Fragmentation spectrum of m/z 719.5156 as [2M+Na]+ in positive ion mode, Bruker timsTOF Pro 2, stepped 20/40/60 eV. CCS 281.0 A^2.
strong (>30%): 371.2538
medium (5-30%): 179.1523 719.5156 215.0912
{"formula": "C18H32N6O", "smiles": "CCC1CCCCN1CCNC(=O)Nc1ncn(C2CCCCC2)n1"}
